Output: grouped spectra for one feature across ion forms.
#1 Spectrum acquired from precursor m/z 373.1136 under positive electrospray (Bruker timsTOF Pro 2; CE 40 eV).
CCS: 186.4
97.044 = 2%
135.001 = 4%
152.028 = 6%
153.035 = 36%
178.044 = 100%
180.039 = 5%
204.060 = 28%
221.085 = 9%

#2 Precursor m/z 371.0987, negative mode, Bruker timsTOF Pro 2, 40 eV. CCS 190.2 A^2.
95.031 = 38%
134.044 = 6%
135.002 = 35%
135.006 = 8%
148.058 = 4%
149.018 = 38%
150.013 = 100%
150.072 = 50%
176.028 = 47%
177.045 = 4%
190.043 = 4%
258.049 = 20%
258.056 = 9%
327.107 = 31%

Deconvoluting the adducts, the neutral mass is 372.1063 from 373.1136 as [M+H]+, 372.1060 from 371.0987 as [M-H]-.
{"formula": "C18H17FN4O2S", "fragments": "from the [M+H]+ precursor, 221.085 C10H13N4S+; 178.044 C8H8N3S+; 153.035 C8H6FO2+; 152.028 C6H6N3S+; 135.001 C6H3N2S+", "smiles": "O=C(O)c1cc(F)ccc1CN1CCN(c2ncnc3sccc23)CC1"}
